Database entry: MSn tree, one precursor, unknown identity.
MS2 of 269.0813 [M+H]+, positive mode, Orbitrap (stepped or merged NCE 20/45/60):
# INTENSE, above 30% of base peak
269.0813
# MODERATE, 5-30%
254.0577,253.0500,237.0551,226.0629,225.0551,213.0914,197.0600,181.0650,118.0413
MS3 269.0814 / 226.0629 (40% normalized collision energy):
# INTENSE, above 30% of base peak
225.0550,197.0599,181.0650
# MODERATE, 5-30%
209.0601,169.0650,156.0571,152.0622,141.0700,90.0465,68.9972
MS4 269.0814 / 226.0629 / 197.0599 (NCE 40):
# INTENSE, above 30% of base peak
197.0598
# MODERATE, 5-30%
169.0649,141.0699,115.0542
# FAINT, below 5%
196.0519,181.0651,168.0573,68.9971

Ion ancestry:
C16H13O4+, minus C2H3O gives C14H10O3+, minus CHO gives C13H9O2+
Question: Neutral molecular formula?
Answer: C16H12O4
Question: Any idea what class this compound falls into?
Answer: O-methylated isoflavonoids
Question: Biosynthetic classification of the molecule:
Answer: Shikimates and Phenylpropanoids > Isoflavonoids > Isoflavones
Question: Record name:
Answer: formononetin
Question: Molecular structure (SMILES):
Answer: COc1ccc(-c2coc3cc(O)ccc3c2=O)cc1
Question: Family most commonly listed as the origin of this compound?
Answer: Fabaceae
